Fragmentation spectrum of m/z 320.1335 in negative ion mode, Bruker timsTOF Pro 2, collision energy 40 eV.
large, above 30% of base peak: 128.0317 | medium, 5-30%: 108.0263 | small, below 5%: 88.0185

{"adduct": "[M-H]-", "neutral_mass": "321.1401", "formula": "C15H17F2N5O", "smiles": "CCc1nc2n(n1)CCCC2NC(=O)Nc1cccc(F)c1F", "name": "1-(2,3-difluorophenyl)-3-{2-ethyl-5H,6H,7H,8H-[1,2,4]triazolo[1,5-a]pyridin-8-yl}urea"}
